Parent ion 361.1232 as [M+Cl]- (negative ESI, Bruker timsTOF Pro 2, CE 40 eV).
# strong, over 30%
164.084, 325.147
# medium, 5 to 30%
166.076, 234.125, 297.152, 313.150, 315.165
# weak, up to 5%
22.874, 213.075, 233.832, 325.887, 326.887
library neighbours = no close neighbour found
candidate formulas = C18H19FN4O (-1.5 ppm), C15H28F2OS2 (-3.6 ppm), C17H26O4S (-4.2 ppm); 39 CHNOPSFCl formulas within 10 ppm
formula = C18H19FN4O
precursor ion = C18H19ClFN4O-
fragments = 325.147 C18H18FN4O-; 297.152 C17H18FN4-; 164.084 C8H10N3O-
neutral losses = ClH (hydrogen chloride) to 325.147
rdbe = 11
smiles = O=C(NCCc1c[nH]c2ccc(F)cc12)C1CCc2cn[nH]c2C1
name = N-[2-(5-fluoro-1H-indol-3-yl)ethyl]-4,5,6,7-tetrahydro-1H-indazole-6-carboxamide
